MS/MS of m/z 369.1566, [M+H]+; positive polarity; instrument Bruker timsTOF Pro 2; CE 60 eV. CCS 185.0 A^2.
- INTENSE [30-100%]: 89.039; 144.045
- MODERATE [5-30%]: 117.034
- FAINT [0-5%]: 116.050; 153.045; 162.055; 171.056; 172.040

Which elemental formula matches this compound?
C19H20N4O4
Which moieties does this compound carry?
amide; benzene ring; pyridine; morpholine
What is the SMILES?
CC(C)c1nnc(C2CN(C(=O)c3cc4ccccc4c(=O)[nH]3)CCO2)o1
